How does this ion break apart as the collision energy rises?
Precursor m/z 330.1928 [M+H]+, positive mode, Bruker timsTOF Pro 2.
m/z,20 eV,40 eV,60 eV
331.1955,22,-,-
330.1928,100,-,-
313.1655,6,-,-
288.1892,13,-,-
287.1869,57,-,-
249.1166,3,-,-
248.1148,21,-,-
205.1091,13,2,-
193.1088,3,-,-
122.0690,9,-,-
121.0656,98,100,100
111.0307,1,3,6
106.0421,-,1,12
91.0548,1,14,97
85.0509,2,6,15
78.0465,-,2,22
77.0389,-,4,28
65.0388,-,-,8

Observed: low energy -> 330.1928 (C17H24N5O2+) base peak; high energy -> 121.0656 (C8H9O+) base peak.
For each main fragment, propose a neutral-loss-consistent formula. 248.1148 C11H14N5O2+; 205.1091 C10H13N4O+; 121.0656 C8H9O+; 91.0548 C7H7+; 85.0509 C2H5N4+; 78.0465 C6H6+; 77.0389 C6H5+. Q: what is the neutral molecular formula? C17H23N5O2. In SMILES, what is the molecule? COc1cccc(CNC(=O)Nc2ncn(C3CCCCC3)n2)c1.
